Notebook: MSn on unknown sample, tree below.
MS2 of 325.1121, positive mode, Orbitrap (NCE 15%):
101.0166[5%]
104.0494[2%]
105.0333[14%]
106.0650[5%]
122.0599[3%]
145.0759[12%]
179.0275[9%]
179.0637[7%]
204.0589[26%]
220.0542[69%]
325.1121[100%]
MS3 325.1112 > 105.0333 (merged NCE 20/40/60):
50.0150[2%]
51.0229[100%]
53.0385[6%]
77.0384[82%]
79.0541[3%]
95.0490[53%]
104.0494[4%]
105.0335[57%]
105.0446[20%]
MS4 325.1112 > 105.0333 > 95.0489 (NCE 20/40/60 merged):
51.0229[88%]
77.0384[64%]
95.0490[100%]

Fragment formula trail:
C17H17N4OS+ -(C10H12N4S)-> C7H5O+
adduct	[M+H]+
formula	C17H16N4OS
smiles	O=C(NC(=S)NC1=NN(c2ccccc2)CC1)c1ccccc1
